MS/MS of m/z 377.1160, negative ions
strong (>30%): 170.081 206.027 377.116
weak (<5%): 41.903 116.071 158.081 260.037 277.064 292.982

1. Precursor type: [M-H]-
2. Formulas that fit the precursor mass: C22H14N6O (+1.0 ppm), C16H21F3N2O3S (+2.1 ppm), C15H26ClF3O3S (-2.8 ppm), C21H19ClN4O (-3.9 ppm), C18H22N2O5S (-4.4 ppm); 67 CHNOPSFCl formulas within 5 ppm
3. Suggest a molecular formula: C18H22N2O5S
4. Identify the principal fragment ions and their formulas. 277.064 C13H13N2O3S-; 206.027 C10H8NO2S-; 170.081 C8H12NO3-; 116.071 C5H10NO2-
5. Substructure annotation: carboxylic acid; amide; sulfonamide; benzene ring
6. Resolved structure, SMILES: CC(C)(CNC(=O)CCNS(=O)(=O)c1ccc2ccccc2c1)C(=O)O
7. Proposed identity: 2,2-dimethyl-3-[3-(naphthalene-2-sulfonamido)propanamido]propanoic acid
8. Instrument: Orbitrap ID-X
9. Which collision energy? NCE 20%
